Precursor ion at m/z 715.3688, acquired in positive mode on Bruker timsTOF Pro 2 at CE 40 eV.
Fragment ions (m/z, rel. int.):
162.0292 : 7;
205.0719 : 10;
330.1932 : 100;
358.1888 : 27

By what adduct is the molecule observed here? [2M+H]+. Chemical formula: C18H23N5O3. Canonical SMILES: O=C1NCCN(C(=O)c2ccc3[nH]c(=O)[nH]c3n2)C1CC1CCCCC1. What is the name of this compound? 3-(cyclohexylmethyl)-4-{2-oxo-1H,2H,3H-imidazo[4,5-b]pyridine-5-carbonyl}piperazin-2-one.
